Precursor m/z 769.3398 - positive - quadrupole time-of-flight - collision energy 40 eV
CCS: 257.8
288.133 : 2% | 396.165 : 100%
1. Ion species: [2M+Na]+
2. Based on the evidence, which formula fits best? C18H23N5O4
3. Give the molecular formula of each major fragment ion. 396.165 C18H23N5NaO4+
4. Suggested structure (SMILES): O=C(CCc1nc(-c2ccco2)no1)N1CCCC(N2CCNCC2=O)C1
